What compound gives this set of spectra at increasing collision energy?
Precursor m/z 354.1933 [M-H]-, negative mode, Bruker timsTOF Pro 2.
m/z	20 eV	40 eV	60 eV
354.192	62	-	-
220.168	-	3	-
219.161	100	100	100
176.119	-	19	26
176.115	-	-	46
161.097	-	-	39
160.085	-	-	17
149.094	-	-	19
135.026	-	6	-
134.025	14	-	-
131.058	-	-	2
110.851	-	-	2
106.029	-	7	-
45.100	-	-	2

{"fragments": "219.161 C12H19N4-, 176.119 C10H14N3-, 134.025 C7H4NO2-", "formula": "C19H25N5O2", "smiles": "CC(C)c1n[nH]c(C2CN(C(=O)Cc3ccc(=O)[nH]c3)CC2C2CC2)n1"}
